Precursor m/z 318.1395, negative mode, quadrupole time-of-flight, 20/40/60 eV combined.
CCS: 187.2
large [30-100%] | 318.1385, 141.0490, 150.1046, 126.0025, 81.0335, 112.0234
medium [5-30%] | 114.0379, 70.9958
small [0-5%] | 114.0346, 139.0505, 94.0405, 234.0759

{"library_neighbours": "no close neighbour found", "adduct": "[M-H]-", "candidate_formulas": "C15H21N5OS (+0.3 ppm), C10H16F3N9 (-4.1 ppm), C9H24Cl2FN7 (+4.2 ppm), C12H19F6N3 (-4.8 ppm), C14H26ClN3OS (-5.4 ppm); 32 CHNOPSFCl formulas within 10 ppm", "formula": "C15H21N5OS", "fragments": "150.1046 C8H12N3-; 141.0490 C6H9N2S-; 112.0234 C5H6NS-", "smiles": "Cc1nc(C)c(CNC(=O)Nc2cnn(C(C)C3CC3)c2)s1"}
